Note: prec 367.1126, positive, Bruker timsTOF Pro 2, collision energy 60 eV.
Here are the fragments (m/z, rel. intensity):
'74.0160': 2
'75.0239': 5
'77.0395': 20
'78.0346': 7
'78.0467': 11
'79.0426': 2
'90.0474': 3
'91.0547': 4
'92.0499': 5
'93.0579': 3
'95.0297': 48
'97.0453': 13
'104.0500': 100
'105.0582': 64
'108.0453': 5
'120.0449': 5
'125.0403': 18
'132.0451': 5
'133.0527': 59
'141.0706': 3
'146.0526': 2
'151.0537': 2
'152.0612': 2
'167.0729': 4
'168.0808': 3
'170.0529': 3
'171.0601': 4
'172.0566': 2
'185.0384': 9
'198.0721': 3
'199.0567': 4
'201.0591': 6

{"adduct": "[M+H]+", "neutral_mass": "366.1050", "formula": "C17H19FN2O4S", "fragments": "133.0527 C8H7NO+, 125.0403 C7H6FO+, 104.0500 C7H6N+, 97.0453 C6H6F+, 95.0297 C6H4F+", "groups": "amide, sulfonamide, benzene ring, aryl fluoride", "smiles": "CC(C)NS(=O)(=O)c1ccc(NC(=O)COc2cccc(F)c2)cc1"}
